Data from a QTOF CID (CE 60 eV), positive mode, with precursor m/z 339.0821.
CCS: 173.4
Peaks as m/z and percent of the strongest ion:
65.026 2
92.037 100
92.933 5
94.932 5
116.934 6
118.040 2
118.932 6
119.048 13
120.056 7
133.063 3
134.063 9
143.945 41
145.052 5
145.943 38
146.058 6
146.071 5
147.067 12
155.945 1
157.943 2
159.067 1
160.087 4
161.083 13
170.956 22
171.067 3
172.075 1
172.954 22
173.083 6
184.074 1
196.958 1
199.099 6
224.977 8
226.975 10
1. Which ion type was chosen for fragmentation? [M+H]+
2. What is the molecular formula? C14H19BrN4O
3. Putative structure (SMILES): C1CN(c2nnc3ccc(Br)cn23)CCC1(C)OCC
